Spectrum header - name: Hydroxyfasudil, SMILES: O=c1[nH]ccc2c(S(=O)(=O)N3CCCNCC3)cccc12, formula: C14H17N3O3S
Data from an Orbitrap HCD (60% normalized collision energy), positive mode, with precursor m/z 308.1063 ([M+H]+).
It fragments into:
44.049 40
56.049 21
58.065 45
68.049 32
69.057 9
70.065 47
73.076 9
85.076 14
89.038 46
98.084 14
99.091 100
101.107 31
117.033 10
128.049 13
132.044 70
133.028 9
144.044 49
145.052 9
146.060 83
160.039 46
